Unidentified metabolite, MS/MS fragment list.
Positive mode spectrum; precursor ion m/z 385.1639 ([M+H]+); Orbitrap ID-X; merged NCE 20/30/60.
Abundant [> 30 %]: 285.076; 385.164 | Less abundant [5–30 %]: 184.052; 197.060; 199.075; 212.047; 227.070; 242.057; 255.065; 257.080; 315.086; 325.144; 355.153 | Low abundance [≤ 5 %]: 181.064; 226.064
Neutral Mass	384.1573
Precursor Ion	C22H25O6+
Fragments	355.153 C21H23O5+; 315.086 C17H15O6+; 285.076 C16H13O5+; 242.057 C14H10O4+; 227.070 C14H11O3+
Neutral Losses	CH2O (formaldehyde) to 355.153
Formula	C22H24O6
Rdbe	11
Class	Tannins / Hydrolyzable tannins
Np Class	Shikimates and Phenylpropanoids; Lignans; Dibenzocyclooctadienes lignans
Groups	methoxy; benzene ring
Smiles	CC1Cc2cc3c(c(OC)c2-c2c(cc4c(c2OC)OCO4)CC1C)OCO3
Name	Schizandrin C
